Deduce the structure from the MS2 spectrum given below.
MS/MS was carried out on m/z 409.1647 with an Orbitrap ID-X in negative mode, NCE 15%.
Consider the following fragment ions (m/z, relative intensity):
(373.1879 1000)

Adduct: [M+Cl]-
Formula: C19H26N4O4
Smiles: COc1ccccc1N1CCC(NC(=O)CN2C(=O)NC(C)(C)C2=O)CC1
